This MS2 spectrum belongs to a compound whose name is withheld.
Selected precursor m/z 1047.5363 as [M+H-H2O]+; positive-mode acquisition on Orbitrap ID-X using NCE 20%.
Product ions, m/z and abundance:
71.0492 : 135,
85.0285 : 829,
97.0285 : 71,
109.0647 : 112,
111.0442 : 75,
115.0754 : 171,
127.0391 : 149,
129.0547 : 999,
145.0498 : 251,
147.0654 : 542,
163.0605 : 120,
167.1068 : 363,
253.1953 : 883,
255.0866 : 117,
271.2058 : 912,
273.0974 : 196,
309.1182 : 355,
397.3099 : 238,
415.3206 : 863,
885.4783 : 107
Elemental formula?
C51H84O23
Index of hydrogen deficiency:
10
How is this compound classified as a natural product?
Terpenoids; Steroids
Substructures:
alcohol, glycoside, steroid-type tetracycle
Annotated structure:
CC(CCC1(O)OC2CC3C4CC=C5CC(OC6OC(CO)C(OC7OC(CO)C(O)C(O)C7O)C(O)C6OC6OC(C)C(O)C(O)C6O)CCC5(C)C4CCC3(C)C2C1C)COC1OC(CO)C(O)C(O)C1O
Which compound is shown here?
Protodeltonin
